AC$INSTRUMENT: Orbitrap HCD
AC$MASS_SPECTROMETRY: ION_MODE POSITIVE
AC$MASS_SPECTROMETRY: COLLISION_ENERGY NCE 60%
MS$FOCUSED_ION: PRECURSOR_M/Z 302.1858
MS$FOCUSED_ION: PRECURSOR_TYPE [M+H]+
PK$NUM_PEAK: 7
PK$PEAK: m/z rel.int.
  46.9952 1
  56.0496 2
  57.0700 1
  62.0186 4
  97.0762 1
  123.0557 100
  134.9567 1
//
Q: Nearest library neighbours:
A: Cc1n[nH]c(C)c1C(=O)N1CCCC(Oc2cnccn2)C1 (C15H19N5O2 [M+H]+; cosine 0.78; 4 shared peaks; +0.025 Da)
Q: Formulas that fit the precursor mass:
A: C12H24ClN7 (+1.2 ppm), C17H23N3O2 (-1.7 ppm), C8H25FN7O2P (-2.0 ppm), C10H20FN9O (+3.4 ppm); 9 CHNOPSFCl formulas within 5 ppm
Q: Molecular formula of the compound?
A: C17H23N3O2
Q: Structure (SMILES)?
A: COc1ccc(C(C)(C)C)cc1NC(=O)c1cnn(C)c1C
